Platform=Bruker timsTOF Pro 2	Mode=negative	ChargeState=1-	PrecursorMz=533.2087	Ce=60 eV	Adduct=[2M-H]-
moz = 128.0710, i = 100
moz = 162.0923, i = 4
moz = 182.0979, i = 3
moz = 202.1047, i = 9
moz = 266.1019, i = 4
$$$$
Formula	C11H16F3NO3
Fragments	202.1047 C10H14F2NO-; 162.0923 C10H12NO-; 128.0710 C6H10NO2-
Rdbe	3
Smiles	CC(CC(=O)N1CCCCC1C(=O)O)C(F)(F)F
